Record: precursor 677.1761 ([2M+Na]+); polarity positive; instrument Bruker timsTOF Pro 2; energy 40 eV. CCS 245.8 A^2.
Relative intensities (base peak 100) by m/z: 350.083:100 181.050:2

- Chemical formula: C18H17NO3S
- Which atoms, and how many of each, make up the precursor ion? C36H34N2NaO6S2+
